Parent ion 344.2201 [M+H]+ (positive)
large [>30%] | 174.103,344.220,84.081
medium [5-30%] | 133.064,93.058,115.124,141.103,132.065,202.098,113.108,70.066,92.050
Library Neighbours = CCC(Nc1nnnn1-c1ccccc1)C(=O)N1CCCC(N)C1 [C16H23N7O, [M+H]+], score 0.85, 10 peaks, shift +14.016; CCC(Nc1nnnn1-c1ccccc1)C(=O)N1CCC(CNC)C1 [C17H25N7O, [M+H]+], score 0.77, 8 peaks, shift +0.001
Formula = C17H25N7O
Diagnostic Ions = 84.081 = tetrahydropyridinium (piperidine type)
Rdbe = 9
Smiles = CCC(Nc1nnnn1-c1ccccc1)C(=O)N1CCCC(NC)C1
Name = 1-[3-(methylamino)piperidin-1-yl]-2-[(1-phenyl-1H-1,2,3,4-tetrazol-5-yl)amino]butan-1-one
Instrument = Bruker timsTOF Pro 2
Collision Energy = stepped 20/40/60 eV
Ccs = 181.0
